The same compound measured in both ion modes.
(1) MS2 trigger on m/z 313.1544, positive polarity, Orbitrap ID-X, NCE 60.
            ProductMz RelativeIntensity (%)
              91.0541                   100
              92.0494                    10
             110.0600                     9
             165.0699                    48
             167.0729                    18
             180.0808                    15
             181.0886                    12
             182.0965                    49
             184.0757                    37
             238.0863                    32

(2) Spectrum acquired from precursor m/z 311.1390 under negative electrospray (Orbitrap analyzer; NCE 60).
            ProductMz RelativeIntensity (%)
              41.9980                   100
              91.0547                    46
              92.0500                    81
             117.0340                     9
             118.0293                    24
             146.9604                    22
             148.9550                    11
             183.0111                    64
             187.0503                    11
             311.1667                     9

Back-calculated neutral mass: 312.1471 from 313.1544 as [M+H]+; 312.1463 from 311.1390 as [M-H]-.
Formula: C18H20N2O3
Fragments: from the [M-H]- precursor, 187.0503 C10H7N2O2-; 118.0293 C7H4NO-; 92.0500 C6H6N-; 91.0547 C7H7-; 41.9980 CNO-
Smiles: COCCNC(=O)c1cccc(NC(=O)Cc2ccccc2)c1
Name: N-(2-methoxyethyl)-3-[(phenylacetyl)amino]benzamide
